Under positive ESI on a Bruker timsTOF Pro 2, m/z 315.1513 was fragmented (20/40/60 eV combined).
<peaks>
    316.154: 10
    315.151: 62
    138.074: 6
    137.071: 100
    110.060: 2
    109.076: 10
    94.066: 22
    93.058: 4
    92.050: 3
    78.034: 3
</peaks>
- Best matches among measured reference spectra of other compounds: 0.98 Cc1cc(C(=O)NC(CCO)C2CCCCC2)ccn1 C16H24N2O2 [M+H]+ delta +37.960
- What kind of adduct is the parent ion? [M+H]+
- Mass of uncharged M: 314.1431
- Candidate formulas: C11H19FN8S (+0.9 ppm), C18H19FN2O2 (+3.1 ppm), C11H27N2O4PS (+3.5 ppm), C12H21F3N2O4 (-4.2 ppm), C23H19F (-9.7 ppm); 41 CHNOPSFCl formulas within 10 ppm
- What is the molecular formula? C18H19FN2O2
- formula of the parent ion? C18H20FN2O2+
- Main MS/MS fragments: 137.071 C7H9N2O+; 109.076 C6H9N2+; 94.066 C6H8N+
- 2D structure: C1COCCC1(NC(=O)c1ccnc(C)c1)c1cccc(F)c1
- What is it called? N-[4-(3-fluorophenyl)oxan-4-yl]-2-methylpyridine-4-carboxamide
